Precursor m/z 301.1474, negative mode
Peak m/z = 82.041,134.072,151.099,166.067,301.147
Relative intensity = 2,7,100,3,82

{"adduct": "[M-H]-", "candidate_formulas": "C16H19FN4O (+1.3 ppm), C10H24ClFN4O3 (+8.5 ppm), C13H23FN4OS (-9.9 ppm); 25 CHNOPSFCl formulas within 10 ppm", "formula": "C16H19FN4O", "fragments": "166.067 C9H9FNO-; 151.099 C7H11N4-; 134.072 C7H8N3-", "smiles": "O=C(CCc1cccc(F)c1)N1CCCCC1c1nc[nH]n1", "name": "3-(3-fluorophenyl)-1-[2-(1H-1,2,4-triazol-3-yl)piperidin-1-yl]propan-1-one", "instrument": "Bruker timsTOF Pro 2", "collision_energy": "20/40/60 eV combined", "ccs": "179.8"}
